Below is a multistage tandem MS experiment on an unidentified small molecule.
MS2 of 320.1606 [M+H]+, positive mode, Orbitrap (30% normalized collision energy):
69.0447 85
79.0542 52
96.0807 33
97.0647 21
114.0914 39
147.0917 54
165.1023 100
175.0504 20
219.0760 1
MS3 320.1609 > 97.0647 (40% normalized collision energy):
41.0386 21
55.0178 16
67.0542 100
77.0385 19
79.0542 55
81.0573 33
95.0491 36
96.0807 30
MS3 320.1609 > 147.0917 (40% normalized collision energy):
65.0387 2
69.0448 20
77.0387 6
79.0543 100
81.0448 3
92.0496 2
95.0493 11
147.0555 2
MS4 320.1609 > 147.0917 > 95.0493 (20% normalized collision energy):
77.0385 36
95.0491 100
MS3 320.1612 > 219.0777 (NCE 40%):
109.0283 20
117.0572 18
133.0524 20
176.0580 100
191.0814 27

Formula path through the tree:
C16H22N3O4+ -(C10H13N3O3)-> C6H9O+
C16H22N3O4+ -(C7H11NO4)-> C9H11N2+
- What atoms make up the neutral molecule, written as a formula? C16H21N3O4
- Translate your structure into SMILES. COCc1ccoc1C(=O)NC1CC(Cn2cccn2)CC1O
